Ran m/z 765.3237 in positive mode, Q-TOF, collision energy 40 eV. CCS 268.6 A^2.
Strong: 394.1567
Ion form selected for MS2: [2M+Na]+
From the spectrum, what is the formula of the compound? C20H25N3O2S
Calc. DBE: 10
